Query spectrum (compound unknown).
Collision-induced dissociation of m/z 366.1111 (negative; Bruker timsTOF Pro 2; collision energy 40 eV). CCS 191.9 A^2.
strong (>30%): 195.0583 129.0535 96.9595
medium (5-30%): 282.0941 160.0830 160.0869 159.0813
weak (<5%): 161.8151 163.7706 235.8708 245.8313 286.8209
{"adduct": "[M-H]-", "neutral_mass": "367.1187", "precursor_ion": "C18H21ClNO5-", "fragments": "195.0583 C11H12ClO-, 159.0813 C11H11O-", "formula": "C18H22ClNO5", "rdbe": "8", "groups": "carboxylic acid; amide; benzene ring; morpholine; aryl chloride", "smiles": "O=C(O)CC1CN(C(=O)C2(c3ccc(Cl)cc3)CCOCC2)CCO1"}
